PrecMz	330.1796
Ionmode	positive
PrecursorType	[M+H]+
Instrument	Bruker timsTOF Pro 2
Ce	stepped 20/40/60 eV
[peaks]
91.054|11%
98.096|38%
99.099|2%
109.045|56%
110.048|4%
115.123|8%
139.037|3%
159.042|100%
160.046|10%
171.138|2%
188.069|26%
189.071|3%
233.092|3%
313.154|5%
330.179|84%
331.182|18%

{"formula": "C16H22F3N3O", "smiles": "C1C(N)CCN(C(=O)CNC(c2ccccc2)C(F)(F)F)C1C"}
